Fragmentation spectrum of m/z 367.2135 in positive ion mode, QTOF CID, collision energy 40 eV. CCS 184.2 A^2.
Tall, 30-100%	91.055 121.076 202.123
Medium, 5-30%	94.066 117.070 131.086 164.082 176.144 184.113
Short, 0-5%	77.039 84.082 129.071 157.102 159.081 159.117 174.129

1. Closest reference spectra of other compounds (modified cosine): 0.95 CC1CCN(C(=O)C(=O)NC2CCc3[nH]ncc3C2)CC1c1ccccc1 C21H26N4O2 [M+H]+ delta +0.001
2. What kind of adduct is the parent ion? [M+H]+
3. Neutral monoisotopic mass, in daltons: 366.2056
4. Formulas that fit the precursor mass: C16H29F3N4S (-0.8 ppm), C21H26N4O2 (+1.8 ppm), C17H34O6S (-3.8 ppm); 42 CHNOPSFCl formulas within 10 ppm
5. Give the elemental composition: C21H26N4O2
6. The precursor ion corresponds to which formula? C21H27N4O2+
7. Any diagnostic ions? 91.055 = benzyl/tropylium
8. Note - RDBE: 11
9. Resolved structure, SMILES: CC1CCN(C(=O)C(=O)NC2CCc3cn[nH]c3C2)CC1c1ccccc1
10. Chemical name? 2-(4-methyl-3-phenylpiperidin-1-yl)-2-oxo-N-(4,5,6,7-tetrahydro-1H-indazol-6-yl)acetamide
